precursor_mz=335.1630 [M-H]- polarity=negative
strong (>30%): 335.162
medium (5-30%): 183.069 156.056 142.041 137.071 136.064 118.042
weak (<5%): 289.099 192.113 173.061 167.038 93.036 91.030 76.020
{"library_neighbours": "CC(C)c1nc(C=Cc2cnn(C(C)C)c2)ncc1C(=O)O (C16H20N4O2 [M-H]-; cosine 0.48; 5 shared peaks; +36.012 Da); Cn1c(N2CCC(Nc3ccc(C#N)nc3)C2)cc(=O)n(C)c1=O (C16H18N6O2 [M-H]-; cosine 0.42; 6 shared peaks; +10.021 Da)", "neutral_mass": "336.1699", "candidate_formulas": "C18H20N6O (+1.2 ppm), C14H28N2O5S (-4.8 ppm), C15H24N6OS (-8.8 ppm), C9H23F3N6O4 (-9.0 ppm), C18H25FN2OS (+9.3 ppm); 41 CHNOPSFCl formulas within 10 ppm", "formula": "C18H20N6O", "groups": "tertiary amine, nitrile, pyridine, morpholine, imidazole, pyrazole", "smiles": "Cc1n[nH]c(C)c1C1COCCN1Cc1cnc2ccc(C#N)cn12", "instrument": "Bruker timsTOF Pro 2", "collision_energy": "stepped 20/40/60 eV", "ccs": "179.1"}
